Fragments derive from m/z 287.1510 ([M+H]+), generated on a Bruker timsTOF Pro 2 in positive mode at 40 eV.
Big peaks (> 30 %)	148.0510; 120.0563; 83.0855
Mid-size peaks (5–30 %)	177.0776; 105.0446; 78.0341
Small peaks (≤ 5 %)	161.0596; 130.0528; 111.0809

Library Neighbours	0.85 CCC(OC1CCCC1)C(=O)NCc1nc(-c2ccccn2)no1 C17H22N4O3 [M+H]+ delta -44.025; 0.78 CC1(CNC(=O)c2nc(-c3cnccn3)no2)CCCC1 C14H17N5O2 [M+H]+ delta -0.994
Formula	C15H18N4O2
Fragments	177.0776 C8H9N4O+, 148.0510 C7H6N3O+, 120.0563 C6H6N3+, 83.0855 C6H11+, 78.0341 C5H4N+
Smiles	CC1(C)CC(C(=O)NCc2nc(-c3ccccn3)no2)C1
